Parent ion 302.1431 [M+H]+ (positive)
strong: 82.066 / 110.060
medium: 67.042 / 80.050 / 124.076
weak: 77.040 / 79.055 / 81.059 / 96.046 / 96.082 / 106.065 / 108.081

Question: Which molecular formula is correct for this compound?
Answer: C14H23NO4S
Question: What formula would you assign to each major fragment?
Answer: 124.076 C7H10NO+, 110.060 C6H8NO+, 82.066 C5H8N+, 80.050 C5H6N+, 67.042 C4H5N+
Question: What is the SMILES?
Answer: CCc1noc(C)c1CS(=O)(=O)CC1(O)CCCCC1
Question: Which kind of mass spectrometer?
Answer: Bruker timsTOF Pro 2
Question: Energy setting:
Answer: 60 eV
Question: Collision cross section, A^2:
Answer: 171.3
